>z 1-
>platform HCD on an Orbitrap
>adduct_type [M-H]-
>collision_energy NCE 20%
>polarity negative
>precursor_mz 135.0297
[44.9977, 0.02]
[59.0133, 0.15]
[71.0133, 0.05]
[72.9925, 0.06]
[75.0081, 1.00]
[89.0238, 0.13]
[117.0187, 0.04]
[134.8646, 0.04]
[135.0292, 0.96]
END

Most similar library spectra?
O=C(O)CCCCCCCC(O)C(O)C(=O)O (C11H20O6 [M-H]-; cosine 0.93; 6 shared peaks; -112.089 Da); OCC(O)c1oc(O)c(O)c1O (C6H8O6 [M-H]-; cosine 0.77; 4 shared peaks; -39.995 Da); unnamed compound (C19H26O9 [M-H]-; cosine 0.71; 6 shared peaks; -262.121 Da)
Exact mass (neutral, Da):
136.0372
From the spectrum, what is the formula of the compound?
C4H8O5
What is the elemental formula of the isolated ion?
C4H7O5-
Can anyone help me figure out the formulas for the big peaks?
89.0238 C3H5O3-, 75.0081 C2H3O3-, 72.9925 C2HO3-, 71.0133 C3H3O2-, 59.0133 C2H3O2-
Substructure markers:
59.0133 = acetate or sugar cross-ring ion
Identify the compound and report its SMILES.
O=C(O)C(O)C(O)CO
Q: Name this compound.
L-threonic acid
